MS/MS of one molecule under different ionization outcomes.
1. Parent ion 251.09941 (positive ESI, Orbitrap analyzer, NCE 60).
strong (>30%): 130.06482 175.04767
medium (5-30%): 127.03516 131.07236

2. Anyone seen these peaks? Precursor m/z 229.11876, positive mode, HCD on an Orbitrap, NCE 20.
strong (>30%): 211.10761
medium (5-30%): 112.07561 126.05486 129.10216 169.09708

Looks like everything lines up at 228.1102 from 251.09941 as [M+Na]+, 228.1115 from 229.11876 as [M+H]+ neutral.
FORMULA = C10H16N2O4
FRAGMENTS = from the [M+Na]+ precursor, 175.04767 C7H8N2NaO2+
SMILES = CC(=O)N1CCN(C(=O)CCC(=O)O)CC1
